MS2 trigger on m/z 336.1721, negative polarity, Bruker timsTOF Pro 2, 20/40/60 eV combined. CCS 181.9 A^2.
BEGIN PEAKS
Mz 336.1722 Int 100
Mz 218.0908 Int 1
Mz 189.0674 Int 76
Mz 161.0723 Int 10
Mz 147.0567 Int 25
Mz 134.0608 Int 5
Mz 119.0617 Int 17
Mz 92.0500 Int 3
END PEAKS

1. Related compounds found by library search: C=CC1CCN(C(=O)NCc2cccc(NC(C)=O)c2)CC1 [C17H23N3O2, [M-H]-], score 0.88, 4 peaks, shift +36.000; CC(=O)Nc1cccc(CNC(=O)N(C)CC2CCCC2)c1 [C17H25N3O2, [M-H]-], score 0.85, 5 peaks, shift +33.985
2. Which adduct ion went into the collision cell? [M-H]-
3. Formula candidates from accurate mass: C20H23N3O2 (+1.0 ppm), C14H28ClN3O4 (+7.5 ppm), C15H21F2N7 (-9.7 ppm); 30 CHNOPSFCl formulas within 10 ppm
4. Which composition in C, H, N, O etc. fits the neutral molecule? C20H23N3O2
5. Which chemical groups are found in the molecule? amide; urea; benzene ring
6. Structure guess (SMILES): CC(=O)Nc1cccc(CNC(=O)N2CC(C)C2c2ccccc2)c1
